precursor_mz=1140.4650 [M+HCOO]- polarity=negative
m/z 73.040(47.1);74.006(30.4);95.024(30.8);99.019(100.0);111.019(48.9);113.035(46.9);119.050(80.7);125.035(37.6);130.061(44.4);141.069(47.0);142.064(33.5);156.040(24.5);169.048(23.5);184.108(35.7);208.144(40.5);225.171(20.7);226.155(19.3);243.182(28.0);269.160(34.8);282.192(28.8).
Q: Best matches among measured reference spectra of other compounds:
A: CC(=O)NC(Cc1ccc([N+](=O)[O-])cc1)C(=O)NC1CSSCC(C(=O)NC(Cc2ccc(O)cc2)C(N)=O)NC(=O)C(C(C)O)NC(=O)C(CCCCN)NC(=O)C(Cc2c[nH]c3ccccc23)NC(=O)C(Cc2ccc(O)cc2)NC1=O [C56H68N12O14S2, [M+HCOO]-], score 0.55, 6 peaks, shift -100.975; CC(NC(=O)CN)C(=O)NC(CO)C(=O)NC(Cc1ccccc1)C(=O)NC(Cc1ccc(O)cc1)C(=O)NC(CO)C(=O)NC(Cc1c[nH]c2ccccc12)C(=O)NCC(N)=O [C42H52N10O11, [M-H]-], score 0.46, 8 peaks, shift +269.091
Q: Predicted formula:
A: C54H69N11O10S2
Q: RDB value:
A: 26
Q: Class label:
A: Carboxylic acids and derivatives / Amino acids, peptides, and analogues
Q: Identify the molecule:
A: Lanreotide
Q: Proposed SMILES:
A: CC(C)C1NC(=O)C(CCCCN)NC(=O)C(Cc2c[nH]c3ccccc23)NC(=O)C(Cc2ccc(O)cc2)NC(=O)C(NC(=O)C(N)Cc2ccc3ccccc3c2)CSSCC(C(=O)NC(C(N)=O)C(C)O)NC1=O
Q: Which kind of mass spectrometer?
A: Orbitrap ID-X
Q: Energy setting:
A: NCE 60
